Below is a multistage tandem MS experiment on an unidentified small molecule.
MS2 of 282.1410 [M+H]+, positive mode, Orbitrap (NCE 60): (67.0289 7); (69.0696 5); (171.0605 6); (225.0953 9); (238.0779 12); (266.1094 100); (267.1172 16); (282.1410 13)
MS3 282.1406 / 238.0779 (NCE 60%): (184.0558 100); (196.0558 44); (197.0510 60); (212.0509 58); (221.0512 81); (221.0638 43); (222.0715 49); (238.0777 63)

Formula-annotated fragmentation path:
C17H17FN3+, minus C3H8 gives C14H9FN3+
Provide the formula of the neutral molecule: C17H16FN3. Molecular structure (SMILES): CC(C)c1cc(-c2ccc(F)c3ccccc23)nc(N)n1.
